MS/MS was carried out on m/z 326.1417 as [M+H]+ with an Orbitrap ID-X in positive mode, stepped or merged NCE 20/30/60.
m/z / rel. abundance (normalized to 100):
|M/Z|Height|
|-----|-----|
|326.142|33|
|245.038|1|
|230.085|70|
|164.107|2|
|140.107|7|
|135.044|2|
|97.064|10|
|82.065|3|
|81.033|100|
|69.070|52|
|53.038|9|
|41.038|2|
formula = C16H23NO4S
smiles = O=C(C1CCCC1)N1CCC(S(=O)(=O)Cc2ccco2)CC1
